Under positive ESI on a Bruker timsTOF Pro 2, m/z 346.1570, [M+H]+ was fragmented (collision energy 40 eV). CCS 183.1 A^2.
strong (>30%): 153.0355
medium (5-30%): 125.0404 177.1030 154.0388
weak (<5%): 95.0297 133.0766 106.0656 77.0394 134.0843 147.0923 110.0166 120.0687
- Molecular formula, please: C18H20FN3O3
- RDBE: 10
- What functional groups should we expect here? amide; methoxy; aniline nitrogen; benzene ring; pyridine; morpholine; aryl fluoride
- Structure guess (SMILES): COc1cc(C(=O)NCc2cccc(N3CCOCC3)n2)ccc1F
